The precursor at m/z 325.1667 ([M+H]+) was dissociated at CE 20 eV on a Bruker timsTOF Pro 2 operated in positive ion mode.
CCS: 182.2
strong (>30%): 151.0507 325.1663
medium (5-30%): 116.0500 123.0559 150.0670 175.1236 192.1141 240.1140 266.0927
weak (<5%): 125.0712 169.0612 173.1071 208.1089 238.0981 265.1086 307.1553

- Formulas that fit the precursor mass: C18H20N4O2 (+2.5 ppm), C10H24N6O4S (+4.5 ppm), C23H20N2 (-9.9 ppm); 34 CHNOPSFCl formulas within 10 ppm
- MolecularFormula: C18H20N4O2
- Ion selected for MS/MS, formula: C18H21N4O2+
- Assign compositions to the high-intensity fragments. 175.1236 C11H15N2+, 151.0507 C7H7N2O2+, 116.0500 C8H6N+
- Deduced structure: CCCN(Cc1ccc(C#N)cc1)C(=O)c1nc(C)c(C)[nH]c1=O
